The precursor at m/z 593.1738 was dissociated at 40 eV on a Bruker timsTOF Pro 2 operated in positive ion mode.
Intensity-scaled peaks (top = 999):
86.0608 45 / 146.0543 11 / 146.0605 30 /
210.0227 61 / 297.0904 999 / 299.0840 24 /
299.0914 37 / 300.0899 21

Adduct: [2M+H]+
Formula: C13H16N2O4S
Groups: lactam, sulfonamide, benzene ring, morpholine
Smiles: O=C1NCCc2ccc(S(=O)(=O)N3CCOCC3)cc21
